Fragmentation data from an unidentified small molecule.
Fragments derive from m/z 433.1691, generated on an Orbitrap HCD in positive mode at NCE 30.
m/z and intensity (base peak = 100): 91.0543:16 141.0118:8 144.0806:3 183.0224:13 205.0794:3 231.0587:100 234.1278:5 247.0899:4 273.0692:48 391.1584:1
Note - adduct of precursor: [M+H]+
MONOISOTOPIC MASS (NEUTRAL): 432.1620
Determine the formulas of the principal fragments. 273.0692 C14H13N2O2S+, 231.0587 C12H11N2OS+, 183.0224 C7H7N2O2S+, 141.0118 C5H5N2OS+, 91.0543 C7H7+
The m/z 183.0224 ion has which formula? C7H7N2O2S+
Which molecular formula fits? C24H24N4O2S
Rings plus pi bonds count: 15
Chemical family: Indoles
Present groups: amide, benzene ring, indole, thiazole
Any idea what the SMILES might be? CC(=O)N(Cc1ccccc1)c1nc(C)c(C(=O)NCCc2c[nH]c3ccccc23)s1
